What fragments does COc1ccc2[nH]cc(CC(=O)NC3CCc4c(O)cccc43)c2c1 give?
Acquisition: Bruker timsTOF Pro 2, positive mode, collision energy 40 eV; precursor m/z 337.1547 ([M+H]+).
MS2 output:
188.0714 65
160.0763 999
145.0531 47
133.0655 601
105.0705 146
